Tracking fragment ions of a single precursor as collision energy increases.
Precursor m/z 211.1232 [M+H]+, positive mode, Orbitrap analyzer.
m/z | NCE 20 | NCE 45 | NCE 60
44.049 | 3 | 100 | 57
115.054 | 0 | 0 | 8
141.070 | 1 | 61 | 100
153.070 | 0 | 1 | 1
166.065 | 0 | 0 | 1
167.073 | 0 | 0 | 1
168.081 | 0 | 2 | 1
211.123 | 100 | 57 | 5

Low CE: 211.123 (C14H15N2+) most intense. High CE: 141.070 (C11H9+) most intense.
Question: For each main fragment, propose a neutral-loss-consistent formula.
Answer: 141.070 C11H9+; 44.049 C2H6N+
Question: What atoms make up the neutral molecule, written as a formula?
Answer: C14H14N2
Question: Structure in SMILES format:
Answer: c1ccc2c(CC3=NCCN3)cccc2c1
Question: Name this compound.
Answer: naphazoline
